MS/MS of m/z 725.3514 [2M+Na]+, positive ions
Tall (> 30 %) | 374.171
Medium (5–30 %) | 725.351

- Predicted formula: C18H21N7O
- Precursor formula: C36H42N14NaO2+
- Fragmentation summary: 374.171 C18H21N7NaO+
- Instrument: Bruker timsTOF Pro 2
- Which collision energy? stepped 20/40/60 eV
- Collision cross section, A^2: 259.7
